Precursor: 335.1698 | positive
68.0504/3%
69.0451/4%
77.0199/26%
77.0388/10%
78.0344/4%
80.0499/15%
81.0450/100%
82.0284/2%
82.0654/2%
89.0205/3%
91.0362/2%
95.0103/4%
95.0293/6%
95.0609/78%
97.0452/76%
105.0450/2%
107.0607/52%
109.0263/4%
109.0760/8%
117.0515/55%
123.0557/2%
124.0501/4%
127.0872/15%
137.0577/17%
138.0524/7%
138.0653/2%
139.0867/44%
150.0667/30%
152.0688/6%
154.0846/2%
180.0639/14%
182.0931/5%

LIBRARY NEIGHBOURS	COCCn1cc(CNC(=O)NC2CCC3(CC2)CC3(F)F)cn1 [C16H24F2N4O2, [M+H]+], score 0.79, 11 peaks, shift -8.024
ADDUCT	[M+H]+
FORMULA	C14H21F3N4O2
PRECURSOR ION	C14H22F3N4O2+
FRAGMENTS	117.0515 C6H7F2+, 107.0607 C6H7N2+, 97.0452 C6H6F+, 95.0609 C5H7N2+, 81.0450 C4H5N2+
RDBE	5
SMILES	COCCn1cc(CNC(=O)N2CCCC(C(F)(F)F)C2)cn1
NAME	N-{[1-(2-methoxyethyl)-1H-pyrazol-4-yl]methyl}-3-(trifluoromethyl)piperidine-1-carboxamide
INSTRUMENT	Bruker timsTOF Pro 2
COLLISION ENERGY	60 eV
CCS	174.0
